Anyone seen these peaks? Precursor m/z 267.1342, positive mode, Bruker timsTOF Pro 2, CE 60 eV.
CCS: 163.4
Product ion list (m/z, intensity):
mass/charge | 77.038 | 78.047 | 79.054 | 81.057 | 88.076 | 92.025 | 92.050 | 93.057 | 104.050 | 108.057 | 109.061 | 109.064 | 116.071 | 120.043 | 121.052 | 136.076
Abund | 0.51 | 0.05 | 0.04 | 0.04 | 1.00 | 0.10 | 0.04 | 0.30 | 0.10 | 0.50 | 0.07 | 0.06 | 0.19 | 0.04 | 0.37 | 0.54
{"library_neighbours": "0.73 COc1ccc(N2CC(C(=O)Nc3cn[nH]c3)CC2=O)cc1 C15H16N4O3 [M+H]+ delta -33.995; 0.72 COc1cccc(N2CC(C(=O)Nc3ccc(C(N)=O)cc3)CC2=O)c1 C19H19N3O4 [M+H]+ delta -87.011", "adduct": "[M+H]+", "neutral_mass": "266.1267", "formula": "C13H18N2O4", "diagnostic_ions": "77.038 = phenyl", "smiles": "CCN(CC(=O)O)CC(=O)Nc1cccc(OC)c1"}
